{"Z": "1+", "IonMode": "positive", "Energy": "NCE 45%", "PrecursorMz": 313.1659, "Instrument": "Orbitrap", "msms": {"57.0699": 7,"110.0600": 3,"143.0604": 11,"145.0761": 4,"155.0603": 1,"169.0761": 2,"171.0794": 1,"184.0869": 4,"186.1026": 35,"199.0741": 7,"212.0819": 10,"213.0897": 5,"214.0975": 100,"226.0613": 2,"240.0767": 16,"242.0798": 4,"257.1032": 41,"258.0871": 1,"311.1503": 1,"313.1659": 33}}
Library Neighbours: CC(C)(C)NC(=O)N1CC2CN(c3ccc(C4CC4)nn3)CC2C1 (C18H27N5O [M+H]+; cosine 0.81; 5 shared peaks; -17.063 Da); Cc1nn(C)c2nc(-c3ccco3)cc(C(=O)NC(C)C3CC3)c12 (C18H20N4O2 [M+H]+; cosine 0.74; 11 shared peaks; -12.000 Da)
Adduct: [M+H]+
Formula: C17H20N4O2
Fragments: 257.1032 C13H13N4O2+; 240.0767 C13H10N3O2+; 214.0975 C12H12N3O+; 213.0897 C12H11N3O+; 212.0819 C12H10N3O+; 199.0741 C11H9N3O+; 186.1026 C11H12N3+; 57.0699 C4H9+
Smiles: CCC(C)NC(=O)c1cc2c(=O)n3cccc(C)c3nc2n1C
